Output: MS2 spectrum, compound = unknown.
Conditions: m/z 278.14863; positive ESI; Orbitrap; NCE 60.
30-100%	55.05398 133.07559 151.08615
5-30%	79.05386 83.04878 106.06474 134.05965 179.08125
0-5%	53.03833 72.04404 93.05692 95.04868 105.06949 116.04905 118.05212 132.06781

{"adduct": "[M+H]+", "formula": "C14H19N3O3", "smiles": "N(CC(CC)C(=O)O)C(=O)c1ccc2c(n1)CNCC2", "name": "2-{[(5,6,7,8-tetrahydro-1,7-naphthyridin-2-yl)formamido]methyl}butanoic acid"}
